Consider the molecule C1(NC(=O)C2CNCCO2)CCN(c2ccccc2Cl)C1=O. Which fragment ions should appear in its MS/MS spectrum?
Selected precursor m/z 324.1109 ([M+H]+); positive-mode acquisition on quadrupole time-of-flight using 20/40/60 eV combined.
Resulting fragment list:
|peak_mz|I(rel)|
|---:|---:|
|77.0392|2.7|
|86.0606|53.3|
|140.0272|88.1|
|211.0640|100.0|
|223.0644|8.4|
|296.1165|6.1|
|324.1112|93.4|
Ion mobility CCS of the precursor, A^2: 171.4
